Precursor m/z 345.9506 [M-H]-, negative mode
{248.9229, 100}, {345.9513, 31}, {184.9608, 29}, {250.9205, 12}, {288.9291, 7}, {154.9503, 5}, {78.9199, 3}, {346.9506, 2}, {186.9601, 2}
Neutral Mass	346.9575
Formula	C10H10BrN3O4S
Smiles	COc1ccc(Br)cc1S(=O)(=O)Nc1noc(C)n1
Instrument	Bruker timsTOF Pro 2
Collision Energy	20 eV
Ccs	163.7
